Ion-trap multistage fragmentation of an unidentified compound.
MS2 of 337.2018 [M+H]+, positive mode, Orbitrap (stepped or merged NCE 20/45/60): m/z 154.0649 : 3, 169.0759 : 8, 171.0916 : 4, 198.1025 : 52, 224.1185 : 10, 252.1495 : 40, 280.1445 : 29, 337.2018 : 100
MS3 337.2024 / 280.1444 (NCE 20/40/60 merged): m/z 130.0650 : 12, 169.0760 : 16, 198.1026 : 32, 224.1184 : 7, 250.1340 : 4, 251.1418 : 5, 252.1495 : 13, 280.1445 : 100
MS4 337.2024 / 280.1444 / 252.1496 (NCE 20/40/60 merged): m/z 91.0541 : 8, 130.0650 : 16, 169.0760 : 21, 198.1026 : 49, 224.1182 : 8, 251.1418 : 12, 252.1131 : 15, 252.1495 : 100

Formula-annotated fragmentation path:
C20H25N4O+, minus C3H7N gives C17H18N3O+, minus CO gives C16H18N3+
- Suggest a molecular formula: C20H24N4O
- Structural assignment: Cc1ccccc1-c1ccc(N2CCC(C(=O)NC3CC3)CC2)nn1
